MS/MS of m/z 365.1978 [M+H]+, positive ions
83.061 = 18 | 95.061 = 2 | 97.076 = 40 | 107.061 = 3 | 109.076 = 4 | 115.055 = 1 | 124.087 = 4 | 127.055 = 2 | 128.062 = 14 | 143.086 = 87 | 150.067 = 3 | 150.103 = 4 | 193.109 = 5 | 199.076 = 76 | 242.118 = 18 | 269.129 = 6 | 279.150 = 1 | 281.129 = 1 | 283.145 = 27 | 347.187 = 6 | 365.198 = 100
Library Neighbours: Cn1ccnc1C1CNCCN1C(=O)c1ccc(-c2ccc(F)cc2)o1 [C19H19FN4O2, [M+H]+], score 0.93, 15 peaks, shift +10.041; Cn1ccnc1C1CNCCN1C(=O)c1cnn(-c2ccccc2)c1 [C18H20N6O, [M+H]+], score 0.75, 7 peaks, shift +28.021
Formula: C21H24N4O2
Fragments: 283.145 C17H19N2O2+; 242.118 C15H16NO2+; 199.076 C13H11O2+; 143.086 C11H11+; 97.076 C5H9N2+
Smiles: CCc1ccc(-c2ccc(C(=O)N3CCNCC3c3nccn3C)o2)cc1
Instrument: Bruker timsTOF Pro 2
Collision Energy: stepped 20/40/60 eV
Ccs: 196.4
